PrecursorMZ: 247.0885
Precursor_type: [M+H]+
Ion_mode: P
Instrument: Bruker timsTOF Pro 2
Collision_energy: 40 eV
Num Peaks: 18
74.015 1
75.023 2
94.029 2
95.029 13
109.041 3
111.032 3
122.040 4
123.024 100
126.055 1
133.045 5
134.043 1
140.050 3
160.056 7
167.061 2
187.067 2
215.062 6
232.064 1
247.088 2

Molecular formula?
C13H11FN2O2
Structure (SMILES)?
COc1ccc(NC(=O)c2ccccc2F)cn1
Proposed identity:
2-fluoro-N-(6-methoxypyridin-3-yl)benzamide
